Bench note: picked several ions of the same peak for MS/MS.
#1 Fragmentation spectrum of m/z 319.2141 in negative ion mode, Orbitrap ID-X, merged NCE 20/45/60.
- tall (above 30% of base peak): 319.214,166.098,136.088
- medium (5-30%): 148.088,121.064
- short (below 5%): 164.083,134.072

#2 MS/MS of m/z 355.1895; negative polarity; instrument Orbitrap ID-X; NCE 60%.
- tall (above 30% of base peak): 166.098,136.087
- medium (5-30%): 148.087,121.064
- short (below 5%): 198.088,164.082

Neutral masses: 320.2214 from 319.2141 as [M-H]-; 320.2201 from 355.1895 as [M+Cl]-.
FORMULA	C17H28N4O2
FRAGMENTS	from the [M+Cl]- precursor, 166.098 C8H12N3O-, 148.087 C8H10N3-, 136.087 C7H10N3-, 121.064 C6H7N3-
SMILES	O=C(Cc1nc(C2CCOCC2)n[nH]1)NCCCC1CCCC1
